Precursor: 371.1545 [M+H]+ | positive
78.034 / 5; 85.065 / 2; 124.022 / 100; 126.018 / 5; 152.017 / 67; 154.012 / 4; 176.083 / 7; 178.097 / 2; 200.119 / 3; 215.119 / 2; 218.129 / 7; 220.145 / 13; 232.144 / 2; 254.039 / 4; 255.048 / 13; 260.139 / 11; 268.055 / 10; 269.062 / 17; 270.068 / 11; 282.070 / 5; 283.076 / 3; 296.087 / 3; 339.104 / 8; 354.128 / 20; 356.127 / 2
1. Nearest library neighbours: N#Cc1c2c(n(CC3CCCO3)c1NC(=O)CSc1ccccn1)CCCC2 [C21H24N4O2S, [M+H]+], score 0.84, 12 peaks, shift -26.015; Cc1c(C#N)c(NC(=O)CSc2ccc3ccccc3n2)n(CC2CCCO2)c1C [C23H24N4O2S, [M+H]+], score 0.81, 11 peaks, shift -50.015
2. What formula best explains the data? C19H22N4O2S
3. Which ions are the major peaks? 354.128 C19H20N3O2S+, 152.017 C7H6NOS+, 124.022 C6H6NS+
4. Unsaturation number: 11
5. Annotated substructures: amide, nitrile, thioether, pyridine
6. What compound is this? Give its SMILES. Cc1c(C#N)c(NC(=O)CSc2ccccn2)n(CC2CCCO2)c1C
7. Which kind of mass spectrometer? Bruker timsTOF Pro 2
8. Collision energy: 40 eV
9. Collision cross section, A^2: 188.8
